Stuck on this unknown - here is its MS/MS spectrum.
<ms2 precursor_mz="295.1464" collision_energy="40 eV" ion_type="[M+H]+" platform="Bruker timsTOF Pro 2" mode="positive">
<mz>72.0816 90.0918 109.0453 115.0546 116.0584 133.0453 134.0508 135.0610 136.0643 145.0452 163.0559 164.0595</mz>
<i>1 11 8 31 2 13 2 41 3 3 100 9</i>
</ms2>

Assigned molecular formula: C15H19FN2O3. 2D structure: CCC(CO)NC(=O)NC(C)c1cc2cccc(F)c2o1.
